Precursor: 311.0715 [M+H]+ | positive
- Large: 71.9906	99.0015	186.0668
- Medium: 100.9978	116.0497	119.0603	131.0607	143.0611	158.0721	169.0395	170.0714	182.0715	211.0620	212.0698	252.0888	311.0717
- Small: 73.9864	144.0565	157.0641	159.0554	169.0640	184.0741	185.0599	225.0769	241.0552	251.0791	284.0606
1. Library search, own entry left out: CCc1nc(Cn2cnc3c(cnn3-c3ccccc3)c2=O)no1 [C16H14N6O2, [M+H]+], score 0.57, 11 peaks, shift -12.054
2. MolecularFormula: C14H10N6OS
3. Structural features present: benzene ring; pyrazole; pyrimidine
4. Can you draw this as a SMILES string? O=c1c2cnn(-c3ccccc3)c2ncn1Cc1cnsn1
5. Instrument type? Bruker timsTOF Pro 2
6. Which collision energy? 40 eV
7. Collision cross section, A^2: 171.4
